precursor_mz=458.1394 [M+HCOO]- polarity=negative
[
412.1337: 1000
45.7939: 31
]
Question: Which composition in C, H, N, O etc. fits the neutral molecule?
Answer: C21H23N3O4S
Question: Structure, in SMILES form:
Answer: CN(C)S(=O)(=O)c1ccc(C(=O)Nc2ccc3c(c2)N(C(=O)C2CC2)CC3)cc1
Question: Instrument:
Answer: Orbitrap ID-X
Question: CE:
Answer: NCE 20
